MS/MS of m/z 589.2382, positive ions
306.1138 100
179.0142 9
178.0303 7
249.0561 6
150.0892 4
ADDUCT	[2M+Na]+
FORMULA	C14H21NO3S
SMILES	CC(C)(NC(=O)CCc1cccs1)C(C)(C)C(=O)O
INSTRUMENT	Bruker timsTOF Pro 2
COLLISION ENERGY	40 eV
CCS	226.6
